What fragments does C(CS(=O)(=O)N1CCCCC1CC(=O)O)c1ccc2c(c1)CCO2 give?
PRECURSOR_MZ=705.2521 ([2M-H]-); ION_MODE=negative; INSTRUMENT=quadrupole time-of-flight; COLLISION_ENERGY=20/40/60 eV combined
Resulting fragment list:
strong (>30%): 352.124 [C17H22NO5S-]
medium (5-30%): 142.087 [C7H12NO2-] 162.059 [C6H12NO2S-] 308.134 [C16H22NO3S-]
